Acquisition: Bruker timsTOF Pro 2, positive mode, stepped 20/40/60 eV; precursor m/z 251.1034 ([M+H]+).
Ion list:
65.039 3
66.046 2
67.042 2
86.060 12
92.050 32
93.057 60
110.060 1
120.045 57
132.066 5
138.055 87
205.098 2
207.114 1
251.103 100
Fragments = 138.055 C7H8NO2+; 120.045 C7H6NO+; 93.057 C6H7N+; 92.050 C6H6N+; 86.060 C4H8NO+
Formula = C12H14N2O4
Smiles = c1cncc(CC(=O)N2CCOCC2C(=O)O)c1
